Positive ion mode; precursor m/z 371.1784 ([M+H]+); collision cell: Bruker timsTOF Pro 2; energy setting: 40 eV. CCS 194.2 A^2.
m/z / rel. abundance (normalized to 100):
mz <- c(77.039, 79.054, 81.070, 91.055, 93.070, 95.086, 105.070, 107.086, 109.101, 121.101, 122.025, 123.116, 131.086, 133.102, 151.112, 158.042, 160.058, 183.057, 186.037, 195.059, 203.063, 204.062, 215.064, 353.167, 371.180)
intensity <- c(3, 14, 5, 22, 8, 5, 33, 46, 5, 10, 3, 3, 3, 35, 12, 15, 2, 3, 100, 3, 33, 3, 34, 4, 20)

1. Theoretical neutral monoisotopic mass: 370.1704
2. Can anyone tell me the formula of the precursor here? C18H25F2N2O4+
3. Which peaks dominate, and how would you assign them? 186.037 C8H6F2NO2+; 133.102 C10H13+; 107.086 C8H11+
4. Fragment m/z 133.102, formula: C10H13+
5. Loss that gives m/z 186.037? C10H19NO2
6. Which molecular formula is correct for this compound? C18H24F2N2O4
7. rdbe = 7
8. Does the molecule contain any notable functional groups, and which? amide; alcohol; pyridine
9. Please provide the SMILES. O=C(NCC1CCC2(CCOCC2)C1O)c1ccnc(OCC(F)F)c1
